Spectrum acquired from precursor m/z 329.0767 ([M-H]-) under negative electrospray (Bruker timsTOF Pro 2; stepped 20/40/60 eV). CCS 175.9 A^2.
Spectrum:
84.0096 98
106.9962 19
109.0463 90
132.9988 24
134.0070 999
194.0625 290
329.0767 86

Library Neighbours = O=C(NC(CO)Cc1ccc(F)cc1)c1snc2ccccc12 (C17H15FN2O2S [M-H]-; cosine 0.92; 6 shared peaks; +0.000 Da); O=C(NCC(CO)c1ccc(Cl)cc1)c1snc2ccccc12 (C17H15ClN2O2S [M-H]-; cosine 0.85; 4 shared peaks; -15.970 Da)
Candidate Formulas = C17H15FN2O2S (+0.5 ppm), C12H10N8O4 (+4.5 ppm), C14H17Cl2FN4 (+7.7 ppm); 83 CHNOPSFCl formulas within 10 ppm
Formula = C17H15FN2O2S
Groups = amide; alcohol; benzene ring; aryl fluoride
Smiles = O=C(NC(CO)Cc1cccc(F)c1)c1snc2ccccc12
